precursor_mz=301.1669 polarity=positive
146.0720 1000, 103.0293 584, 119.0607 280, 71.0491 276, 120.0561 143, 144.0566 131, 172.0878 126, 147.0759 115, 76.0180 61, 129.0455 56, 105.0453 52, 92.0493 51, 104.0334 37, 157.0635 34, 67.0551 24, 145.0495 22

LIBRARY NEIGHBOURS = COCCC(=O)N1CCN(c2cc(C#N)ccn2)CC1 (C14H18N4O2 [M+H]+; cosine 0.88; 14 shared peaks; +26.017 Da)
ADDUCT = [M+H]+
CANDIDATE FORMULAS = C16H20N4O2 (+3.3 ppm), C12H25FO7 (+4.0 ppm), C11H26FN2O4P (-6.0 ppm), C13H24N4O2S (-7.9 ppm), C13H21F5N2 (-9.5 ppm); 24 CHNOPSFCl formulas within 10 ppm
FORMULA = C16H20N4O2
RDBE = 9
NAME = 2-{4-[2-(oxolan-2-yl)acetyl]piperazin-1-yl}pyridine-4-carbonitrile
SMILES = N#Cc1ccnc(N2CCN(C(=O)CC3CCCO3)CC2)c1
INSTRUMENT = Bruker timsTOF Pro 2
COLLISION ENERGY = 60 eV
CCS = 176.9
